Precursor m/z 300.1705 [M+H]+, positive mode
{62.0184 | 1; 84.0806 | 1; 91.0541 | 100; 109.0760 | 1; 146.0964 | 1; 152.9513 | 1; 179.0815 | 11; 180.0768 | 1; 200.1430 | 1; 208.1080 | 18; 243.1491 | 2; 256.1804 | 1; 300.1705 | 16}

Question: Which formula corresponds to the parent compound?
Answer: C17H21N3O2
Question: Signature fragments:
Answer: 91.0541 = benzyl/tropylium
Question: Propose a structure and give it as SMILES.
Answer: Cn1c(=O)cc(N2CCCCC2)n(Cc2ccccc2)c1=O
Question: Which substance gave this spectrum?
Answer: 1-benzyl-3-methyl-6-piperidin-1-ylpyrimidine-2,4-dione
Question: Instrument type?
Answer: Orbitrap ID-X
Question: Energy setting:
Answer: NCE 30%
